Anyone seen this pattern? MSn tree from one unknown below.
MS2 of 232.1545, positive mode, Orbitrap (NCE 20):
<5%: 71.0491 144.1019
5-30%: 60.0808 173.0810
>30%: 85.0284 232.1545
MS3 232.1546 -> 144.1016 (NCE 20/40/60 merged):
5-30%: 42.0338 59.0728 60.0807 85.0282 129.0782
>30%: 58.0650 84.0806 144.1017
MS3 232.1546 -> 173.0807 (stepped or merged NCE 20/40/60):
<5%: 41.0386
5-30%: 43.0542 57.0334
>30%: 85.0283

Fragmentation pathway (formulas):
C11H22NO4+ -(C4H8O2)-> C7H14NO2+
C11H22NO4+ -(C3H9N)-> C8H13O4+
- Ionization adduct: [M]+
- Give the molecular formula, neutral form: C11H22NO4+
- Enter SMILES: CCCC(=O)OC(CC(=O)O)C[N+](C)(C)C
- What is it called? O-Butanoylcarnitine
- Reported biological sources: Homo sapiens, Caenorhabditis elegans
